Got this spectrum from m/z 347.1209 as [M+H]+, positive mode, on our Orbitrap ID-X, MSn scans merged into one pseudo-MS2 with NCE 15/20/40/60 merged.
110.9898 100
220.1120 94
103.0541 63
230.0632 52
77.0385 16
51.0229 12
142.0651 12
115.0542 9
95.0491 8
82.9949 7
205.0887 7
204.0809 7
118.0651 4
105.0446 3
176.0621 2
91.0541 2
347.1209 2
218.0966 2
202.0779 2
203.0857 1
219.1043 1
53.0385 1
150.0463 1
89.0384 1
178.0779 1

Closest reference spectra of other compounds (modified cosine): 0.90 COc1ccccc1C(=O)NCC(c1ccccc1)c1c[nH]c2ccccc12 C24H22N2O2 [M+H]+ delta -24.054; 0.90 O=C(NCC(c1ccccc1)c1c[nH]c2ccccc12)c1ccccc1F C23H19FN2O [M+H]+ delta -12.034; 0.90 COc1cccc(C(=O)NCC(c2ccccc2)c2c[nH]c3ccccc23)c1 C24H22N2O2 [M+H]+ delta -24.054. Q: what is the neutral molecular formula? C21H18N2OS. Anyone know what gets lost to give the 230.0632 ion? C8H7N. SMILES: O=C(NCC(c1ccccc1)c1c[nH]c2ccccc12)c1cccs1.
